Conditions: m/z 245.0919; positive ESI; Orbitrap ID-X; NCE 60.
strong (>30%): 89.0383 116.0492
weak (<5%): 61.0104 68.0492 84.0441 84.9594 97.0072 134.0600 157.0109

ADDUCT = [M+H]+
NEUTRAL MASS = 244.0848
PRECURSOR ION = C13H13N2O3+
FORMULA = C13H12N2O3
RDBE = 9
GROUPS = carboxylic acid, lactam, nitrile, benzene ring
SMILES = N#Cc1cccc(CN2C(=O)CCC2C(=O)O)c1
